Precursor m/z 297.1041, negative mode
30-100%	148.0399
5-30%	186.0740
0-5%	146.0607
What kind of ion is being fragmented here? [M-H]-
Top-ranked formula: C14H16F2N2O3
Ion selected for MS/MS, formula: C14H15F2N2O3-
What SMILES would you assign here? C(Oc1cc(NC(=O)C2CCC(=O)N2)ccc1C)C(F)F
Instrument: Bruker timsTOF Pro 2
Collision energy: 40 eV
CCS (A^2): 179.6
